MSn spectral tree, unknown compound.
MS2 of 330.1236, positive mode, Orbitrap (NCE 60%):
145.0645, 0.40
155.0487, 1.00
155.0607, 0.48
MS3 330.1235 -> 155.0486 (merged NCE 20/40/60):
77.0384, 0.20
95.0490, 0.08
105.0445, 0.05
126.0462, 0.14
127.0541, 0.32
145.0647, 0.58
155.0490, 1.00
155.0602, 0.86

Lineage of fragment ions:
C20H16N3O2+ -(C9H9N3O)-> C11H7O+
- which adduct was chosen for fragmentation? [M+H]+
- Molecular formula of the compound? C20H15N3O2
- Compound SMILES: O=C(NCc1n[nH]c(=O)c2ccccc12)c1ccc2ccccc2c1
